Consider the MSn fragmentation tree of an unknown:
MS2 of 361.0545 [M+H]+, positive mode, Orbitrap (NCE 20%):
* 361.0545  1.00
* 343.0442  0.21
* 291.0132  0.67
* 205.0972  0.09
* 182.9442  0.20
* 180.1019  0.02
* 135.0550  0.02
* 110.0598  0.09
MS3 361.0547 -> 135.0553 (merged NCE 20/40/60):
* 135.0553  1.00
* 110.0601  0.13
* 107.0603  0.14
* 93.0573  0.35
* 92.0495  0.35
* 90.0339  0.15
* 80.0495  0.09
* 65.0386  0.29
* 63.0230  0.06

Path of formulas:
C17H18BrN2O2+ -(C10H11BrO)-> C7H7N2O+
Q: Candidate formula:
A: C17H17BrN2O2
Q: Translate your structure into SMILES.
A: c1cc(NC(=O)CCC)cc(NC(=O)c2ccccc2Br)c1
